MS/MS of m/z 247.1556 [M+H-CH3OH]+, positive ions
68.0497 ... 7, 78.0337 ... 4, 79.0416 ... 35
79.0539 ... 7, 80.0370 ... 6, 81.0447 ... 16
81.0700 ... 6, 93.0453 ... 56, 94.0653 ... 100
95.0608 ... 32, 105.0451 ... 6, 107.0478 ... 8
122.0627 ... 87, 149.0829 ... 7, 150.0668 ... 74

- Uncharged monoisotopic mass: 278.1743
- Formula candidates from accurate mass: C14H22N4O2 (+0.9 ppm), C13H27ClN2O2 (-5.6 ppm), C13H26O6 (+5.8 ppm); 8 CHNOPSFCl formulas within 10 ppm
- Which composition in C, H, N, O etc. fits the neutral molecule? C14H22N4O2
- Annotate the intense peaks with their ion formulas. 150.0668 C7H8N3O+; 94.0653 C6H8N+; 93.0453 C5H5N2+
- Annotated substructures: amide; methoxy
- Resolved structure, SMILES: COC1(C(C)NC(=O)c2ccc(N(C)C)nn2)CCC1
- Compound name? 6-(dimethylamino)-N-[1-(1-methoxycyclobutyl)ethyl]pyridazine-3-carboxamide
- Which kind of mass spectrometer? Bruker timsTOF Pro 2
- Collision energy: 40 eV
- Collision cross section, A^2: 156.0
